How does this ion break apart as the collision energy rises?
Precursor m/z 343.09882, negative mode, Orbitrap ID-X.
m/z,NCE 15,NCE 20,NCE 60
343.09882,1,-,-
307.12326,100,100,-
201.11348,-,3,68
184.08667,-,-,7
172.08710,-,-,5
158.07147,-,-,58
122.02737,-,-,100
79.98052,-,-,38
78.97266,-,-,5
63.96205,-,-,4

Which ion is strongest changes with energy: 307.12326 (C14H19N4O2S-) at the low end, 122.02737 (C3H8NO2S-) at the high end.
Q: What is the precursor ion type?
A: [M+Cl]-
Q: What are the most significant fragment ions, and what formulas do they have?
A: 307.12326 C14H19N4O2S-; 201.11348 C11H13N4-; 158.07147 C9H8N3-; 122.02737 C3H8NO2S-; 79.98052 H2NO2S-
Q: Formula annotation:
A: C14H20N4O2S
Q: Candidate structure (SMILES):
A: CCCS(=O)(=O)N1CCN(c2nc3ccccc3[nH]2)CC1
